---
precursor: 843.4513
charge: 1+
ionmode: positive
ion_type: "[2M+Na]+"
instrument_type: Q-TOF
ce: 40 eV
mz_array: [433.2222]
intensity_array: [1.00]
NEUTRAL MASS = 410.2318
FORMULA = C23H30N4O3
RDBE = 11
